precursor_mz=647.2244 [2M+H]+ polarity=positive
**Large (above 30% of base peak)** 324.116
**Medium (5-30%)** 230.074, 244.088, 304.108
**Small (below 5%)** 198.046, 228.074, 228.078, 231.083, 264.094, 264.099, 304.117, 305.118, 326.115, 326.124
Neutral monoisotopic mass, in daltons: 323.1081
Assigned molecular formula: C15H15F2N3O3
Peak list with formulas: 324.116 C15H16F2N3O3+; 244.088 C13H11FN3O+; 230.074 C9H10F2N3O2+
Detected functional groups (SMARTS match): ester; methoxy; benzene ring
Can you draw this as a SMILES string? COC(=O)C1CCn2c(nnc2C(F)(F)Oc2ccccc2)C1
Which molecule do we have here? methyl 3-[difluoro(phenoxy)methyl]-5H,6H,7H,8H-[1,2,4]triazolo[4,3-a]pyridine-7-carboxylate
Instrument: Bruker timsTOF Pro 2
Collision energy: 60 eV
CCS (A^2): 252.0
